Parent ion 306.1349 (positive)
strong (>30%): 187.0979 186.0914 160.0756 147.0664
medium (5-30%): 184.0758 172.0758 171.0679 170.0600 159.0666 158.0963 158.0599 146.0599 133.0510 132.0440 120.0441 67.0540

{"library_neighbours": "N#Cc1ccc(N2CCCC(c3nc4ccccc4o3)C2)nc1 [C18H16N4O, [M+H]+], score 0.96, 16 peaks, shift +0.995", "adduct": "[M+H]+", "candidate_formulas": "C17H15N5O (-0.1 ppm), C9H16F5N5O (+0.4 ppm), C13H20FNO6 (+0.5 ppm), C9H17ClFN9 (-1.1 ppm), C7H21F2N7S2 (+2.7 ppm); 16 CHNOPSFCl formulas within 5 ppm", "formula": "C17H15N5O", "precursor_ion": "C17H16N5O+", "smiles": "N#Cc1nccnc1N1CCCC(c2nc3ccccc3o2)C1", "instrument": "Orbitrap ID-X", "collision_energy": "60% (normalized)"}
